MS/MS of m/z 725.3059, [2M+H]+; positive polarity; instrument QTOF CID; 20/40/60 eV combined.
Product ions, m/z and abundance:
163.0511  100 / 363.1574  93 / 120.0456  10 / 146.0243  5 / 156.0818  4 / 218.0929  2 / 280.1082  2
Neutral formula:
C19H18N6O2
What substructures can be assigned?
amide; urea; benzene ring
Which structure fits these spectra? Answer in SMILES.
NC(=O)Nc1ccc(C(=O)N2CC(n3cc(-c4ccccc4)nn3)C2)cc1
